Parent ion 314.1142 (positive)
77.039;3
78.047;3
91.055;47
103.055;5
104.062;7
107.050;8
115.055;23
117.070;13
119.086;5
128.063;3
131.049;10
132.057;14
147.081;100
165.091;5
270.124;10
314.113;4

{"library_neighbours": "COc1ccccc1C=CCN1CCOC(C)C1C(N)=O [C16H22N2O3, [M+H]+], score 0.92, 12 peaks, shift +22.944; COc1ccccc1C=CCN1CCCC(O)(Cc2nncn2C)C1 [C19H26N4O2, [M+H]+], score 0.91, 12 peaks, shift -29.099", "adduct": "[M+H]+", "formula": "C16H15N3O4", "fragments": "147.081 C10H11O+, 115.055 C9H7+, 91.055 C7H7+", "smiles": "COc1ccc(C2(NC(=O)c3cnc(C(=O)O)cn3)CC2)cc1", "instrument": "Bruker timsTOF Pro 2", "collision_energy": "20/40/60 eV combined", "ccs": "175.7"}
